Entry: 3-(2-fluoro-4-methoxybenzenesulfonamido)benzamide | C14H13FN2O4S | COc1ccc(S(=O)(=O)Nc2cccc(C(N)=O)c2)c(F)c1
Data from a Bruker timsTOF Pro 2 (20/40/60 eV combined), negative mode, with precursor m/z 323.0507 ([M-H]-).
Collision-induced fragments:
strong, >30%: [323.051]
medium, 5-30%: [244.065, 224.059, 243.057, 181.053, 217.054, 303.044]
weak, <5%: [135.025]
CCS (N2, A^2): 171.7
